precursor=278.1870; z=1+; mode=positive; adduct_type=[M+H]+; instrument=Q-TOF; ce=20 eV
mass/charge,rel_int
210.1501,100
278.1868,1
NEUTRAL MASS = 277.1790
FORMULA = C15H23N3O2
GROUPS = amide, piperidine, pyrazole
NAME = 2-(but-3-en-1-yloxy)-1-{2-[(1H-pyrazol-1-yl)methyl]piperidin-1-yl}ethan-1-one
SMILES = c1cnn(CC2CCCCN2C(=O)COCCC=C)c1
